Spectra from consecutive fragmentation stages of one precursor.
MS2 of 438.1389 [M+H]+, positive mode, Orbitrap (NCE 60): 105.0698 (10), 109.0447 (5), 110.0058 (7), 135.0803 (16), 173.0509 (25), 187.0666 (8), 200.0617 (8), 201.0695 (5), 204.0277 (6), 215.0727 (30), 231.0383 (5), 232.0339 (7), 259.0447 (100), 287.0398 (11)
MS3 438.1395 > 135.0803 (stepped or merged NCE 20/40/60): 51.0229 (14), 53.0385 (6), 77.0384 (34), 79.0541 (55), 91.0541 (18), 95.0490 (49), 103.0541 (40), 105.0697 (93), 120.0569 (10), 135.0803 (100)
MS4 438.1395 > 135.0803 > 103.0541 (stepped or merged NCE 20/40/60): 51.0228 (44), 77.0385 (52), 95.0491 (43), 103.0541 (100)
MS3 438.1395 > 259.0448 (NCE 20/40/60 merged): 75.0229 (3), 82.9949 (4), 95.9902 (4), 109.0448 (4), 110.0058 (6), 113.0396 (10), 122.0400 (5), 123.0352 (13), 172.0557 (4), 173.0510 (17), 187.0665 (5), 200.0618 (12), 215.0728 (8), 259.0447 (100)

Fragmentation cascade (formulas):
C22H21FN5O2S+ -(C13H10FN5OS)-> C9H11O+ -(CH4O)-> C8H7+
C22H21FN5O2S+ -(C10H13NO2)-> C12H8FN4S+
Q: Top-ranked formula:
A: C22H20FN5O2S
Q: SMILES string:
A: COc1ccccc1CCNC(=O)CSc1nnc2ccc(-c3ccc(F)cc3)nn12
